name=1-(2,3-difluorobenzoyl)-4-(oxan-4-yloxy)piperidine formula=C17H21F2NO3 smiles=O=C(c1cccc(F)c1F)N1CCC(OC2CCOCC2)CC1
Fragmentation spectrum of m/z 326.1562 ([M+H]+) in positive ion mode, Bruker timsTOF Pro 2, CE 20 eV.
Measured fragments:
strong (>30%): 141.016 [C7H3F2O+] 224.089 [C12H12F2NO+] 242.099 [C12H14F2NO2+]
medium (5-30%): 326.157 [C17H22F2NO3+]
weak (<5%): 67.055 [C5H7+] 85.065 [C5H9O+] 170.042 [C8H6F2NO+]
